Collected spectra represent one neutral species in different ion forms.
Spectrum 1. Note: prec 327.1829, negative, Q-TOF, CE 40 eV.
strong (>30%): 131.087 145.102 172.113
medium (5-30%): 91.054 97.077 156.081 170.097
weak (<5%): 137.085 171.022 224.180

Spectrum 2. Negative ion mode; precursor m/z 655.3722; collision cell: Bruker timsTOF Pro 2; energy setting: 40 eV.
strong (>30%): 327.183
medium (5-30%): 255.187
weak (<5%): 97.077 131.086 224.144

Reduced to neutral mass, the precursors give 328.1902 from 327.1829 as [M-H]-; 328.1897 from 655.3722 as [2M-H]-.
FORMULA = C18H24N4O2
FRAGMENTS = from the [2M-H]- precursor, 327.183 C18H23N4O2-
NAME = 2-(4-{2-[2-methyl-4-(2-methylphenyl)pyrrolidin-1-yl]ethyl}-1H-1,2,3-triazol-1-yl)acetic acid
SMILES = Cc1ccccc1C1CC(C)N(CCc2cn(CC(=O)O)nn2)C1
